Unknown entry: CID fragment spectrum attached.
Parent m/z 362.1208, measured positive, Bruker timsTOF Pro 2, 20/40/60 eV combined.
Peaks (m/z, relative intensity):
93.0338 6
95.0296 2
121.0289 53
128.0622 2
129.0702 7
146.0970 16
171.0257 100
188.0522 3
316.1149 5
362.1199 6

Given [M+H]+, one obtains M = 362.1208 - 1.0073 = 361.1135 Da.
Accurate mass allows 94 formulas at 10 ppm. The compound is C19H17F2NO4 (+2.7 ppm, 11 rings plus double bonds).
Fragment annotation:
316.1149 C18H16F2NO2+, loss of formic acid (or H2O + CO) (CH2O2)
188.0522 C8H8F2NO2+, loss of C11H10O2
171.0257 C8H5F2O2+, loss of C11H13NO2
129.0702 C10H9+, loss of C9H9F2NO4
121.0289 C7H5O2+, loss of C12H13F2NO2
93.0338 C6H5O+, loss of C13H13F2NO3
The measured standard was (5S)-1-[4-(difluoromethoxy)benzoyl]-5-phenylpyrrolidine-2-carboxylic acid (C19H17F2NO4), SMILES O=C(O)C1CCC(c2ccccc2)N1C(=O)c1ccc(OC(F)F)cc1.
